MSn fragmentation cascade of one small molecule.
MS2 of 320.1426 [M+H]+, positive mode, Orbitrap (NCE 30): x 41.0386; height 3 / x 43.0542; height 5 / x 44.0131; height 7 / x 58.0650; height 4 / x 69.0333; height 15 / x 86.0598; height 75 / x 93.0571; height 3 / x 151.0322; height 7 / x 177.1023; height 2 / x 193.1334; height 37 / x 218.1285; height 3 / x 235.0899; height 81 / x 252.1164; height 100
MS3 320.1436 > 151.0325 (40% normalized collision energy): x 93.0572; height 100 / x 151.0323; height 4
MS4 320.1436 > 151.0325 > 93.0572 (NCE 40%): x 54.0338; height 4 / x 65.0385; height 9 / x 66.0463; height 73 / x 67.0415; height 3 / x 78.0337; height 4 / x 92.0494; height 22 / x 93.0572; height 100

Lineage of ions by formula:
C16H22N3O2S+ -(C9H15NO2)-> C7H7N2S+ -(CNS)-> C6H7N+
formula	C16H21N3O2S
smiles	CC(C)CC(=O)Nc1ccc(NC(=S)NC(=O)C2CC2)cc1
